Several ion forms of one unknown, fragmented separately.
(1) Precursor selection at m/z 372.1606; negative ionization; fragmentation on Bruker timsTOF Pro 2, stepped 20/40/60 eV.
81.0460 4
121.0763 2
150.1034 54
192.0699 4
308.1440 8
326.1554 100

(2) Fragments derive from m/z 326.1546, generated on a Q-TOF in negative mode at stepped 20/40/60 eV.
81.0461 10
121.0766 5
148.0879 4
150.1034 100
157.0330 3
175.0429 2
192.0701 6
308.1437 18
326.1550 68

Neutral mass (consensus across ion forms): 327.1624 from 372.1606 as [M+HCOO]-; 327.1619 from 326.1546 as [M-H]-
Formula: C15H25N3O3S
Fragments: from the [M-H]- precursor, 308.1437 C15H22N3O2S-; 192.0701 C7H14NO3S-; 150.1034 C8H12N3-; 121.0766 C7H9N2-; 81.0461 C4H5N2-
Smiles: CC1(C)CCOC1CS(=O)(=O)N1CCCC(c2ccn[nH]2)C1
Name: 1-[(3,3-dimethyloxolan-2-yl)methanesulfonyl]-3-(1H-pyrazol-5-yl)piperidine
